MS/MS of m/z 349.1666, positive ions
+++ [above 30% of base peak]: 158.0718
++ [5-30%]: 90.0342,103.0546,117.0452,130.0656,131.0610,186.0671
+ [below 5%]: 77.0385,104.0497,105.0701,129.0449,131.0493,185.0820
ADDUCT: [M+H]+
NEUTRAL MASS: 348.1586
CANDIDATE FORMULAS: C20H20N4O2 (+2.0 ppm), C10H18F2N10O2 (+3.2 ppm), C10H21FN10OS (-3.2 ppm), C15H20F4N4O (+5.7 ppm), C25H20N2 (-9.6 ppm); 63 CHNOPSFCl formulas within 10 ppm
FORMULA: C20H20N4O2
PRECURSOR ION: C20H21N4O2+
FRAGMENTS: 186.0671 C10H8N3O+; 158.0718 C9H8N3+; 90.0342 C6H4N+
SMILES: Cc1nnc(-c2ccc(C(=O)N3CCOCC3c3ccccc3)cc2)[nH]1
INSTRUMENT: Bruker timsTOF Pro 2
COLLISION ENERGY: 60 eV
CCS: 188.2
